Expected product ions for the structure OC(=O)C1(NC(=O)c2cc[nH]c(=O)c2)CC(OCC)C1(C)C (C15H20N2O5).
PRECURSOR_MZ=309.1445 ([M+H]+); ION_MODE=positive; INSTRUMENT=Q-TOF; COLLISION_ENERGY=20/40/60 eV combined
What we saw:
Abundant, above 30% of base peak:
95.0370, 122.0240, 209.0559, 263.1393, 309.1448
Less abundant, 5-30%:
94.0294, 106.0292, 123.0313, 124.0395, 137.0712, 139.0508, 140.0347, 163.0507, 191.0455, 217.0976, 245.0922
Ion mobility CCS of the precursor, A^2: 182.6
